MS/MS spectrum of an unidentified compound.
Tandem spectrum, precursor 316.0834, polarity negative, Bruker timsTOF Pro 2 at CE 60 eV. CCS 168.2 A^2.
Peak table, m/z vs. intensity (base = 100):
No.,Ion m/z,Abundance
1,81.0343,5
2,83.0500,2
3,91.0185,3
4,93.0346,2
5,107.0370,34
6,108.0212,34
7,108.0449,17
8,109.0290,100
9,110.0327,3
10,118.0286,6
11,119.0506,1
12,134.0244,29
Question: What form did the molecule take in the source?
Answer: [M-H]-
Question: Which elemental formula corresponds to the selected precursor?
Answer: C16H14NO6-
Question: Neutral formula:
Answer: C16H15NO6
Question: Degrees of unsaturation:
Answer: 10
Question: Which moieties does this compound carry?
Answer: carboxylic acid, amide, benzene ring, furan
Question: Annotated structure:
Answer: Cc1cc(CNC(=O)C2COc3ccccc3O2)oc1C(=O)O
